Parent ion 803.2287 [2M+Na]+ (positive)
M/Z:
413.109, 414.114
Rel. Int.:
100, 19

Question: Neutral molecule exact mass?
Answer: 390.1191
Question: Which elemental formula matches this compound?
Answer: C20H17F3N2O3
Question: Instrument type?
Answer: Bruker timsTOF Pro 2
Question: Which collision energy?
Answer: 40 eV
Question: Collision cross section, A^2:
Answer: 273.2
